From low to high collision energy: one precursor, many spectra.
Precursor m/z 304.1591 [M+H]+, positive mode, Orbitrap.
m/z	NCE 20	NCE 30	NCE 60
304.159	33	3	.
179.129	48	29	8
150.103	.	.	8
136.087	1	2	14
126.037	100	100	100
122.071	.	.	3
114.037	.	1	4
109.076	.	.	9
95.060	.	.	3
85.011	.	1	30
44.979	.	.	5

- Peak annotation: 179.129 C9H15N4+; 136.087 C7H10N3+; 126.037 C6H8NS+
- Anyone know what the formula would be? C15H21N5S
- Assigned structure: Cc1nc(C)c(CN2CCN(c3ncncc3C)CC2)s1
